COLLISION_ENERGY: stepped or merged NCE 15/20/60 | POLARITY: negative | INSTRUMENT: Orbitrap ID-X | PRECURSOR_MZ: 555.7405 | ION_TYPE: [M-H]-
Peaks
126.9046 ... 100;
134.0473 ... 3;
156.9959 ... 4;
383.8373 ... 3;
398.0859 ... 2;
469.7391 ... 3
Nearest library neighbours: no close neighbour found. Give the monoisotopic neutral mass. 556.7482. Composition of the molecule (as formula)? C9H6I3NO3. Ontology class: Benzene and substituted derivatives / Benzoic acids and derivatives. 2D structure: CC(=O)Nc1c(I)cc(I)c(C(=O)O)c1I. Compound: Acetrizoic acid.
